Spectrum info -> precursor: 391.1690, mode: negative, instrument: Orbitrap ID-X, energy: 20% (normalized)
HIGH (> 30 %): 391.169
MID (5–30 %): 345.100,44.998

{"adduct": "[M-H]-", "candidate_formulas": "C14H29N6O3PS (+0.8 ppm), C23H25ClN4 (-1.3 ppm), C20H28N2O4S (-1.8 ppm), C13H28N8O2S2 (-3.5 ppm), C16H30ClN4O3P (+4.8 ppm); 56 CHNOPSFCl formulas within 5 ppm", "formula": "C20H28N2O4S", "groups": "amide; ketone; sulfonamide; benzene ring", "smiles": "Cc1ccc(S(=O)(=O)N(C)C)cc1NC(=O)C12CCC(C)(C(=O)C1)C2(C)C"}
